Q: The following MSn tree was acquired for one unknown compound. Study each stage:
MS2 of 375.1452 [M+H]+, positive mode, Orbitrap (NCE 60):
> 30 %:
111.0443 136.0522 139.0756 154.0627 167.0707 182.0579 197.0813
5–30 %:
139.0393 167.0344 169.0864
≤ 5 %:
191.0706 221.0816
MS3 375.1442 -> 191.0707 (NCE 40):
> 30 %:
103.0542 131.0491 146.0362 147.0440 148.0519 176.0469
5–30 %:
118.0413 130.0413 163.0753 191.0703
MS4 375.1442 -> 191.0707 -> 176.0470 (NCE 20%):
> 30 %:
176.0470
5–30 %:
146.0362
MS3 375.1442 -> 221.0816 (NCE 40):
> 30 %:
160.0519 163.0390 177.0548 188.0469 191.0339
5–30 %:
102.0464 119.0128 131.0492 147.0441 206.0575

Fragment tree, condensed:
C20H23O7+ -(C9H12O4)-> C11H11O3+ -(CH3)-> C10H8O3+
C20H23O7+ -(C8H10O3)-> C12H13O4+
Which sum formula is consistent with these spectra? C20H22O7
Which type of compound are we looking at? Isoflavonoids / Furanoisoflavonoids
Putative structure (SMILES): COc1cc2c(cc1OC)C1Oc3c(cc(OC)c(OC)c3OC)C1CO2
Structure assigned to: 2,3,8,9,10-pentamethoxy-6a,11a-dihydro-6H-[1]benzofuro[3,2-c]chromene
